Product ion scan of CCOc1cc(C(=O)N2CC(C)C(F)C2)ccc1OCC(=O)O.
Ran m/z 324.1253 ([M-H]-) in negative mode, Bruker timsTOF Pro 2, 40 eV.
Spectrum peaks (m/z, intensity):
237.081  1000 [C12H12FNO3-], 218.083  185, 217.075  151, 266.121  52 [C14H17FNO3-], 216.067  21 [C12H10NO3-]
Ion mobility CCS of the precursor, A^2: 184.4
